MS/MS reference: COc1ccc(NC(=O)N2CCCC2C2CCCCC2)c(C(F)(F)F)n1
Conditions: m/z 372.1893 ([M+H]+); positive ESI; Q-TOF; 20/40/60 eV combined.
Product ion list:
dominant (over 30%) | 352.1837 [C18H24F2N3O2+]; 372.1901 [C18H25F3N3O2+]
intermediate (5 to 30%) | 81.0704 [C6H9+]; 95.0860 [C7H11+]; 154.1595 [C10H20N+]; 173.0524 [C7H7F2N2O+]; 176.0460 [C8H6N3O2+]; 180.1389; 199.0319 [C8H5F2N2O2+]; 208.0521 [C9H7FN3O2+]; 216.0589 [C8H8F2N3O2+]; 219.0380 [C8H6F3N2O2+]
Collision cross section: 184.8
